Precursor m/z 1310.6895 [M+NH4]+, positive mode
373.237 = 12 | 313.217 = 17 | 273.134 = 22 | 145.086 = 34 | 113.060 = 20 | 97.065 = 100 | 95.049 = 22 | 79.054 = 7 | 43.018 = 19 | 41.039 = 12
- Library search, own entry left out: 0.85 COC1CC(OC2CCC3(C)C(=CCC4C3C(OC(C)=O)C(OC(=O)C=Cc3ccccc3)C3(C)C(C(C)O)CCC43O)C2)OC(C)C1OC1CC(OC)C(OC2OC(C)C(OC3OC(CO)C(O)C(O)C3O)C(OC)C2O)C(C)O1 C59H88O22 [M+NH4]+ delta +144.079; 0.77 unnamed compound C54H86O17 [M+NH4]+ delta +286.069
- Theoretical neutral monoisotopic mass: 1292.6554
- What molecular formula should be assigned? C66H100O25
- Molecular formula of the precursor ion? C66H104NO25+
- Annotate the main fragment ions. 79.054 C6H7+, 43.018 C2H3O+, 41.039 C3H5+
- Any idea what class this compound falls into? Steroids and steroid derivatives / Steroidal glycosides
- Give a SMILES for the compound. COC1CC(OC2CCC3(C)C(CCC4C3C(OC(C)=O)C(OC(=O)C=Cc3ccccc3)C3(C)C(C(C)=O)CCC43O)C2)OC(C)C1OC1CC(OC)C(OC2CC(OC)C(OC3OC(C)C(OC4OC(CO)C(O)C(O)C4O)C(OC)C3O)C(C)O2)C(C)O1
- Instrument: Orbitrap ID-X, MSn scans merged into one pseudo-MS2
- Energy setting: NCE 15/20/40/60 merged
